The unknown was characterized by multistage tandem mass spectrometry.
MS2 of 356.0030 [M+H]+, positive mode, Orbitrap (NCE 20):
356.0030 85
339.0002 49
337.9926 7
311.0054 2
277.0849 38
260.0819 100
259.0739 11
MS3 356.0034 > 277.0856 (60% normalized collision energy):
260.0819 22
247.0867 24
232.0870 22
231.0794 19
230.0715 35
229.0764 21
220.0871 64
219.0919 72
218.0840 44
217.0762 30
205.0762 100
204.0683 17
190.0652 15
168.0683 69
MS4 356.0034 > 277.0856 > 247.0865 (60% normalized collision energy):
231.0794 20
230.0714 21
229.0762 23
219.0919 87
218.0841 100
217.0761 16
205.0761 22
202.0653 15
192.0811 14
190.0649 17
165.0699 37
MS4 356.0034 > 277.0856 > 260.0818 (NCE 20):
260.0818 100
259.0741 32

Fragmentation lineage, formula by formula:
C16H11BrN3O2+ -(Br)-> C16H11N3O2+ -(NO)-> C16H11N2O+
C16H11BrN3O2+ -(Br)-> C16H11N3O2+ -(HO)-> C16H10N3O+
Deduce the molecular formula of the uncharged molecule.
C16H10BrN3O2
What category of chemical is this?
Hydroxyindoles
Structural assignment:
O=Nc1c(-c2c(O)[nH]c3cc(Br)ccc23)[nH]c2ccccc12
